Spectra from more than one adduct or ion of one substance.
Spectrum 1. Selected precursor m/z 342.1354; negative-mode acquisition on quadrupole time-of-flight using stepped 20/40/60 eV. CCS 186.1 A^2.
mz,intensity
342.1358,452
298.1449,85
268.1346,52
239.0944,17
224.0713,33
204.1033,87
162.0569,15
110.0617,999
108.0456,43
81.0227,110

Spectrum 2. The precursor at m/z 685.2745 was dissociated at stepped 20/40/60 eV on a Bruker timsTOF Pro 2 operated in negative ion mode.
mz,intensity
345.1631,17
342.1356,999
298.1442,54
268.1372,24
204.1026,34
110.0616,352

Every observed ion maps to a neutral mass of 343.1427 from 342.1354 as [M-H]-; 343.1409 from 685.2745 as [2M-H]-.
Formula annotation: C19H21NO5
Key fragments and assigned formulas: from the [M-H]- precursor, 298.1449 C18H20NO3-, 268.1346 C17H18NO2-, 204.1033 C12H14NO2-, 110.0617 C6H8NO-, 81.0227 C4H3NO-
Structure, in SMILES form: O=C(O)c1cc(CNC(=O)C2CCCOC2c2ccccc2)oc1C
